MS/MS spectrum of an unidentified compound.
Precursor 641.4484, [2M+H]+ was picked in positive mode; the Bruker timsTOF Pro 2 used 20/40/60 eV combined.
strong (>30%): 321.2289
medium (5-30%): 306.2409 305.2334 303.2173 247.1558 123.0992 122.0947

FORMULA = C17H28N4O2
SMILES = CCC(=O)N1CCCN(Cc2noc(C3CCCCC3)n2)CC1
